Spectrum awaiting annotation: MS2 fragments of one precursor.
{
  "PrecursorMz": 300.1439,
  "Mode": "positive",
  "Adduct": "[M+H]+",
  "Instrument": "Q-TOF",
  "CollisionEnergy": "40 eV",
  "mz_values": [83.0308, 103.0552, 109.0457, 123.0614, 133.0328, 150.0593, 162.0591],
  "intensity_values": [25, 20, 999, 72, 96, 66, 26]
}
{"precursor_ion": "C15H23FNO2S+", "diagnostic_ions": "109.0457 = fluorobenzyl", "formula": "C15H22FNO2S", "rdbe": "5", "smiles": "CC(C)(CNC1CCCS(=O)(=O)C1)c1cccc(F)c1"}
